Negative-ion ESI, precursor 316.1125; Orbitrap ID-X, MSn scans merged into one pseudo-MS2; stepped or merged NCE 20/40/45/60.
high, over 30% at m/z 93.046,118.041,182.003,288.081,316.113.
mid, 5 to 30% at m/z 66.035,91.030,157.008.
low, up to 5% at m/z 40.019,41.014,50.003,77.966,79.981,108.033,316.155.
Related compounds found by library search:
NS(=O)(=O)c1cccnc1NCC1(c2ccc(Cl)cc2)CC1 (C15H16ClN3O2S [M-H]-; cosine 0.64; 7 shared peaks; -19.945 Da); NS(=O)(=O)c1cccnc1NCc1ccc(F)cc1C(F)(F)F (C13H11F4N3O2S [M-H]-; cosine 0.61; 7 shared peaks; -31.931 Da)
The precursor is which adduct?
[M-H]-
How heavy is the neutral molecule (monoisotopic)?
317.1198
Molecular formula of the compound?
C16H19N3O2S
MS2 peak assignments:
288.081 C14H14N3O2S-, 157.008 C5H5N2O2S-, 93.046 C5H5N2-, 91.030 C5H3N2-, 79.981 H2NO2S-
What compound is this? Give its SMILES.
n1cccc(S(N)(=O)=O)c1NCC1(c2ccccc2)CCC1
Assigned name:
2-{[(1-phenylcyclobutyl)methyl]amino}pyridine-3-sulfonamide
